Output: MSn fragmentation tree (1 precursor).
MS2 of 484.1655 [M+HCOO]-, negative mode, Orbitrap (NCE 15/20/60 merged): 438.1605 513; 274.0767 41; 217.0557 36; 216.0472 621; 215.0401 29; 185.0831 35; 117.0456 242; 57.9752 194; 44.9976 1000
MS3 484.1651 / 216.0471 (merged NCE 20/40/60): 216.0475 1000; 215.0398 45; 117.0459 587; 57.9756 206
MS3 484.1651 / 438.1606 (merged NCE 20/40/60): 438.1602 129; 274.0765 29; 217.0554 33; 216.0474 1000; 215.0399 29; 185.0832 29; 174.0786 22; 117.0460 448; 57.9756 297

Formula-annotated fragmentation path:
C23H26N5O5S-, minus C13H18NO5 gives C10H8N4S-
C23H26N5O5S-, minus CH2O2 gives C22H24N5O3S-
What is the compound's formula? C22H25N5O3S
Resolved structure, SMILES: COc1ccc(CCNC(=O)CSc2nnc3n2CCN3c2ccccc2)cc1OC
